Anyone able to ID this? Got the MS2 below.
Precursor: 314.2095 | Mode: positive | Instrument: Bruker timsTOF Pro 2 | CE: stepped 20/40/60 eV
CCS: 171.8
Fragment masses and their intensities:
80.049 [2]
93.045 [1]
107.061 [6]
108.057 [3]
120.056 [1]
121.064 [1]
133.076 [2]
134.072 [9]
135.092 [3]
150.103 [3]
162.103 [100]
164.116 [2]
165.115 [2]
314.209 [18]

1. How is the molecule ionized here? [M+H]+
2. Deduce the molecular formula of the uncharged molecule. C16H23N7
3. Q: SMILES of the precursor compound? C1(NCc2cnc(N3CCCC3)nc2)CCc2nc(C)nn2C1
